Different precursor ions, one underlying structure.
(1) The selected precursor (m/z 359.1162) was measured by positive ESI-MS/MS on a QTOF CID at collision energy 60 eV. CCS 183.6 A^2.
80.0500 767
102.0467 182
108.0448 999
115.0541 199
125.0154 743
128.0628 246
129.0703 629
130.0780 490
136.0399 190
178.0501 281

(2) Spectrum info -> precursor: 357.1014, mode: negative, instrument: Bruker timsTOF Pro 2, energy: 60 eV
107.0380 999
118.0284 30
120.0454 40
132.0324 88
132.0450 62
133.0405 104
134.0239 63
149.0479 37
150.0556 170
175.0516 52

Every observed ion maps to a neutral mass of 358.1089 from 359.1162 as [M+H]+; 358.1087 from 357.1014 as [M-H]-.
Formula	C19H19ClN2O3
Fragments	from the [M+H]+ precursor, 130.0780 C10H10+, 129.0703 C10H9+, 125.0154 C7H6Cl+, 108.0448 C6H6NO+, 80.0500 C5H6N+
Smiles	CC(=O)Nc1ccc(O)c(C(=O)NCC2(c3cccc(Cl)c3)CC2)c1
